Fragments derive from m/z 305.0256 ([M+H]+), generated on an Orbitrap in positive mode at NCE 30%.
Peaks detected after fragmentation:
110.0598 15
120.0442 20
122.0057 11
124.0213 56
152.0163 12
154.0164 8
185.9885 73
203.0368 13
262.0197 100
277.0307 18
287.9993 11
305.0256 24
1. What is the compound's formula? C13H9ClN4OS
2. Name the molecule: 7-chloro-2-[(2-pyridinylmethyl)sulfanyl]-4H-pyrido[1,2-a][1,3,5]triazin-4-one
3. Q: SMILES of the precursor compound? O=c1nc(SCc2ccccn2)nc2ccc(Cl)cn12
